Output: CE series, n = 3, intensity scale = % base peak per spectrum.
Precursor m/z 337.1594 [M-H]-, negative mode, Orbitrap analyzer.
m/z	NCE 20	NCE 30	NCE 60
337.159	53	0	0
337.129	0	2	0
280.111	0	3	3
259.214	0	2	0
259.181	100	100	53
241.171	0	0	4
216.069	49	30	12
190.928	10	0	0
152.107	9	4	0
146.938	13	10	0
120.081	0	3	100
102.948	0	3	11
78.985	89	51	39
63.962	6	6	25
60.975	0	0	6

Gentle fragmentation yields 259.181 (C16H23N2O-) as the main ion, while stronger fragmentation makes 120.081 (C8H10N-) the main ion.
Formula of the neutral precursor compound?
C17H26N2O3S
Proposed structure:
Cc1ccc(C)c(NC(=O)CN(C2CCCCC2)S(C)(=O)=O)c1
